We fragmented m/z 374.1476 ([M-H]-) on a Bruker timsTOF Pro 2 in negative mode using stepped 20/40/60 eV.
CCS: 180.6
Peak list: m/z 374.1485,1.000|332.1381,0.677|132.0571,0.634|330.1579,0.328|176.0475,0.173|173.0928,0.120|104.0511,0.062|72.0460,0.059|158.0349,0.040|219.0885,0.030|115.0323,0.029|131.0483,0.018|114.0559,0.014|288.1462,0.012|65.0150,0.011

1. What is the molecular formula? C17H21N5O5
2. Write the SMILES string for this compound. C(C)(=O)N(CC(=O)O)CC1CN(C(=O)c2cnn3ccc(C)nc23)CCO1
